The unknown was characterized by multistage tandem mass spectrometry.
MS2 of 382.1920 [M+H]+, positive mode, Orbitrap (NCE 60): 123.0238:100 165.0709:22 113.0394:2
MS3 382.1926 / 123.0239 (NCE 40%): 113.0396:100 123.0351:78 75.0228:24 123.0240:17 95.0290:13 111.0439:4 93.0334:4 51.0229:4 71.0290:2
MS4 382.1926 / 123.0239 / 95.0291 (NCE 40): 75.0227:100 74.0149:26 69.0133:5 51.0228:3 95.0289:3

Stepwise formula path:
C22H25FN3O2+, minus C15H21N3O gives C7H4FO+, minus CO gives C6H4F+
- Formula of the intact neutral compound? C22H24FN3O2
- Compound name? Benperidol
- Please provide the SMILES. O=C(CCCN1CCC(n2c(=O)[nH]c3ccccc32)CC1)c1ccc(F)cc1
